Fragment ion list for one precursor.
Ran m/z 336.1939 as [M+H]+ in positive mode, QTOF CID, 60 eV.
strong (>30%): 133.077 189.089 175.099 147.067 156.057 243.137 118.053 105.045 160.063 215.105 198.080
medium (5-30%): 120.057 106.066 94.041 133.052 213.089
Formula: C18H21N7
Smiles: c1ccccc1NC1CCCN(c2cc(-n3cccn3)nc(N)n2)C1
Name: 4-[3-(phenylamino)piperidin-1-yl]-6-(1H-pyrazol-1-yl)pyrimidin-2-amine
